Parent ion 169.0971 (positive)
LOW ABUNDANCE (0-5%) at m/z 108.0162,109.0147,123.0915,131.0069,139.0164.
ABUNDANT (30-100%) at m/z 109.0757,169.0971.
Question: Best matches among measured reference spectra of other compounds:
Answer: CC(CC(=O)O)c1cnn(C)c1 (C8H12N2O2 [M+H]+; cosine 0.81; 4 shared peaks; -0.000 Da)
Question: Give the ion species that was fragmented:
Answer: [M+H]+
Question: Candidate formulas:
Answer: C8H12N2O2 (-0.3 ppm)
Question: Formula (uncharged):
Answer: C8H12N2O2
Question: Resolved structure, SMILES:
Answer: Cc1n[nH]c(C)c1CCC(=O)O
Question: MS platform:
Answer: Orbitrap ID-X
Question: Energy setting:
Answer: 20% (normalized)
